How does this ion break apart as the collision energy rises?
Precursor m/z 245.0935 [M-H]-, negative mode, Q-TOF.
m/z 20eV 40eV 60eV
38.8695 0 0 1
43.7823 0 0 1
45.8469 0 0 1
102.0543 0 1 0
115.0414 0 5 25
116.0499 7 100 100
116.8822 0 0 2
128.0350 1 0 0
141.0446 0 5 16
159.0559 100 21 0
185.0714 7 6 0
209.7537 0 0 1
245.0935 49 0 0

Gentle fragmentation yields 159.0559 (C9H7N2O-) as the main ion, while stronger fragmentation makes 116.0499 (C8H6N-) the main ion.
For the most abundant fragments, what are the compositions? 159.0559 C9H7N2O-; 141.0446 C9H5N2-; 116.0499 C8H6N-; 115.0414 C5H7O3-. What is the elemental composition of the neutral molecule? C13H14N2O3. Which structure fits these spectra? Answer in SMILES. CC(CC(=O)O)NC(=O)c1ccc(CC#N)cc1. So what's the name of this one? 3-{[4-(cyanomethyl)phenyl]formamido}butanoic acid.
